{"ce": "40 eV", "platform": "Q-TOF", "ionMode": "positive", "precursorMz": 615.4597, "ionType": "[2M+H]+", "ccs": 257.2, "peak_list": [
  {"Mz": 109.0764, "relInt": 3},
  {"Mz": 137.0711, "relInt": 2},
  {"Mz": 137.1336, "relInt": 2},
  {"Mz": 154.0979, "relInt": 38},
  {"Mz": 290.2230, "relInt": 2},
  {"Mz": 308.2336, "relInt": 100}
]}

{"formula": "C17H29N3O2", "rdbe": "5", "smiles": "Cc1n[nH]c(C)c1CC(=O)NC1(CO)CC(C)CC(C)(C)C1", "name": "2-(3,5-dimethyl-1H-pyrazol-4-yl)-N-[1-(hydroxymethyl)-3,3,5-trimethylcyclohexyl]acetamide"}
